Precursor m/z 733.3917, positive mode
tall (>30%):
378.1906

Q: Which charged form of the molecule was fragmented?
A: [2M+Na]+
Q: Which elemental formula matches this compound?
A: C19H25N5O2
Q: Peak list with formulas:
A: 378.1906 C19H25N5NaO2+
Q: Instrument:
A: Bruker timsTOF Pro 2
Q: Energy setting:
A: 20/40/60 eV combined
Q: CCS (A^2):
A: 274.8
